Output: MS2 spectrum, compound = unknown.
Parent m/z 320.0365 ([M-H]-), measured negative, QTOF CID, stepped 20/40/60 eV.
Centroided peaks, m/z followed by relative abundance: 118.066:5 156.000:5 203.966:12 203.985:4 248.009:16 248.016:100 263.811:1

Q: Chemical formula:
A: C12H16ClNO5S
Q: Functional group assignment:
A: carboxylic acid; methoxy; sulfonamide; benzene ring; aryl chloride
Q: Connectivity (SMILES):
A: COc1cc(C)c(S(=O)(=O)N(C)CCC(=O)O)cc1Cl
